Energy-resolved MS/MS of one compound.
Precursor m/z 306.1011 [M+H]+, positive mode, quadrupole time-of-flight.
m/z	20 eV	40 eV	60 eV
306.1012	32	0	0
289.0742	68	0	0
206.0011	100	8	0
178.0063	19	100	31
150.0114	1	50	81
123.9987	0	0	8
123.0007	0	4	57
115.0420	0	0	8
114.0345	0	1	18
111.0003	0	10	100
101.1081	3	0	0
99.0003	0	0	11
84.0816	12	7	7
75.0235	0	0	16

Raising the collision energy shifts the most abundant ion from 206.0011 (C10H5ClNO2+) to 111.0003 (C6H4Cl+).
{"fragments": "289.0742 C15H14ClN2O2+; 206.0011 C10H5ClNO2+; 178.0063 C9H5ClNO+; 150.0114 C8H5ClN+; 114.0345 C8H4N+; 111.0003 C6H4Cl+; 84.0816 C5H10N+; 75.0235 C6H3+", "formula": "C15H16ClN3O2", "smiles": "NC1CCN(C(=O)c2conc2-c2ccc(Cl)cc2)CC1"}
